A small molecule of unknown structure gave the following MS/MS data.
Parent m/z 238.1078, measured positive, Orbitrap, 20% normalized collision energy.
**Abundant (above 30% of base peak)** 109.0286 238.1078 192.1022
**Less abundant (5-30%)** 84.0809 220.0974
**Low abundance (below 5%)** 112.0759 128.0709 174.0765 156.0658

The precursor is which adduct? [M+H]+. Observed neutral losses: CH2O2 (formic acid (or H2O + CO)) to 192.1022. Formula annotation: C12H15NO4. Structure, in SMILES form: Cc1ccc(C(=O)N2CCC(C)(C(=O)O)C2)o1.
